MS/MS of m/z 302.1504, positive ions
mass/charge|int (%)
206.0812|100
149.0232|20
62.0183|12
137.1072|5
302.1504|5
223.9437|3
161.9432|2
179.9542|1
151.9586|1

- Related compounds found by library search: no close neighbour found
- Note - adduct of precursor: [M+H]+
- What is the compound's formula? C16H19N3O3
- What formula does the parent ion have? C16H20N3O3+
- Annotated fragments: 206.0812 C11H12NO3+; 149.0232 C8H5O3+; 137.1072 C8H13N2+
- Name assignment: N-[2-(3,5-dimethyl-1H-pyrazol-1-yl)-1-methylethyl]-1,3-benzodioxole-5-carboxamide
- Identify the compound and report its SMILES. Cc1cc(C)n(CC(C)NC(=O)c2ccc3c(c2)OCO3)n1
- MS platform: Orbitrap ID-X
- CE: NCE 30%
